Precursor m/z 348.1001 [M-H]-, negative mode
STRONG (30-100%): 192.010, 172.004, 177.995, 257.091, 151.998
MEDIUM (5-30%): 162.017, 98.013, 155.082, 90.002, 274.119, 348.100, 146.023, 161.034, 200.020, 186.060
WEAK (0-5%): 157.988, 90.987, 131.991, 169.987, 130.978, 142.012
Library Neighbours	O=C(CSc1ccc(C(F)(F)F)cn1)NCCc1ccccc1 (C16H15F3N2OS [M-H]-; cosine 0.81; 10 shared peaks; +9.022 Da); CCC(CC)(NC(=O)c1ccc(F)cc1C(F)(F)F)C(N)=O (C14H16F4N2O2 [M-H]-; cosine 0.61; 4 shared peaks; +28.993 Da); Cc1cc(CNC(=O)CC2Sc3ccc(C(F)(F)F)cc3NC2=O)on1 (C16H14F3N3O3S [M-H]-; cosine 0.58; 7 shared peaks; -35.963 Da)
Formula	C14H18F3N3O2S
Name	3,3-dimethyl-2-(2-{[5-(trifluoromethyl)pyridin-2-yl]sulfanyl}acetamido)butanamide
Smiles	CC(C)(C)C(NC(=O)CSc1ccc(C(F)(F)F)cn1)C(N)=O
Instrument	Bruker timsTOF Pro 2
Collision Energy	20/40/60 eV combined
Ccs	176.2
